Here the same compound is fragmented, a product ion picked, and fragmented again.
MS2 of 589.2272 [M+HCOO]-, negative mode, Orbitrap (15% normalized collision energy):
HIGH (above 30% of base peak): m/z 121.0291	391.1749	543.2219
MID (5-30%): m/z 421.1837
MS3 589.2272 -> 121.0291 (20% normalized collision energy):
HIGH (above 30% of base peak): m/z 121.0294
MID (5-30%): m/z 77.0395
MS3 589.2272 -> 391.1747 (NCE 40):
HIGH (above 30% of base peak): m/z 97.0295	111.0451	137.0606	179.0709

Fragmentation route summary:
C30H37O12- -(C23H32O10)-> C7H5O2-
C30H37O12- -(C9H10O5)-> C21H27O7-
State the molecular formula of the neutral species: C29H36O10. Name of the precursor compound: 10-Deacetylbaccatin III. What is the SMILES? CC(=O)OC12COC1CC(O)C1(C)C(=O)C(O)C3=C(C)C(O)CC(O)(C(OC(=O)c4ccccc4)C21)C3(C)C. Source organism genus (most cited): Taxus.
